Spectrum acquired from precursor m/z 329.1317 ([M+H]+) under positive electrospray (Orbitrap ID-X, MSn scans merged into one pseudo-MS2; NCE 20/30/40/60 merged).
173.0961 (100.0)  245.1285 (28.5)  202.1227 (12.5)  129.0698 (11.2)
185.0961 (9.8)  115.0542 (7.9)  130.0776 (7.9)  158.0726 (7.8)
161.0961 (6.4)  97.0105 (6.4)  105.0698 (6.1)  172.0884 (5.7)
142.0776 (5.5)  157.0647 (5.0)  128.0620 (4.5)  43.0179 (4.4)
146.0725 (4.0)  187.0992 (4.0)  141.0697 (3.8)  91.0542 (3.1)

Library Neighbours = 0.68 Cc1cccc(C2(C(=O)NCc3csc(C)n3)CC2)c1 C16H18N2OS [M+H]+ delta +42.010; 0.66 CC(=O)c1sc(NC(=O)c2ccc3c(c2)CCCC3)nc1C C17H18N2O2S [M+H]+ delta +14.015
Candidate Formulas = C18H20N2O2S (-0.4 ppm), C26H16 (-2.4 ppm), C13H23F3N2S2 (-3.2 ppm), C13H15F3N6O (-4.6 ppm); 28 CHNOPSFCl formulas within 5 ppm
Formula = C18H20N2O2S
Groups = urea, benzene ring, thiophene
Smiles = Cc1cc2c(cc1C)C1CC(C)(O2)N(Cc2cccs2)C(=O)N1
